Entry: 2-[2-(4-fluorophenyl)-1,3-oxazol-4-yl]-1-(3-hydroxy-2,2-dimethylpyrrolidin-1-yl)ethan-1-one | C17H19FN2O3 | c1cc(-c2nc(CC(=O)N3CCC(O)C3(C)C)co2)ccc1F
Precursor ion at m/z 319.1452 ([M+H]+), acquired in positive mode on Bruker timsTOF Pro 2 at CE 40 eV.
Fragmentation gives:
strong (>30%): 121.046 176.052 [C10H7FNO+] 204.046 [C11H7FNO2+]
medium (5-30%): 79.055 81.070 [C6H9+] 98.097 [C6H12N+] 123.025 124.076 [C7H10NO+] 148.056 [C9H7FN+]
weak (<5%): 95.030 [C6H4F+] 99.081 [C6H11O+] 101.039 116.108 [C6H14NO+] 205.078 [C11H10FN2O+] 221.075
